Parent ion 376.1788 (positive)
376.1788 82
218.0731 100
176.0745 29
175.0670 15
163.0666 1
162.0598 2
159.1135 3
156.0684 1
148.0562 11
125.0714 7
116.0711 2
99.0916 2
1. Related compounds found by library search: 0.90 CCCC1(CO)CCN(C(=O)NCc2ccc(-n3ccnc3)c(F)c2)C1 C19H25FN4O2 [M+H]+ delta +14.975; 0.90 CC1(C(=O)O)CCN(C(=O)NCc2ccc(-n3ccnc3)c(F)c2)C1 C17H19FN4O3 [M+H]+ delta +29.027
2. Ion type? [M+H]+
3. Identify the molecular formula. C18H22FN5O3
4. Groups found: amide; methoxy; urea; benzene ring; piperazine; imidazole; aryl fluoride
5. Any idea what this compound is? N-{[3-fluoro-4-(1H-imidazol-1-yl)phenyl]methyl}-4-(2-methoxyacetyl)piperazine-1-carboxamide
6. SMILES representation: COCC(=O)N1CCN(C(=O)NCc2ccc(-n3ccnc3)c(F)c2)CC1
7. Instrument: Bruker timsTOF Pro 2
8. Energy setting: 20/40/60 eV combined
9. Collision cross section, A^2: 176.9
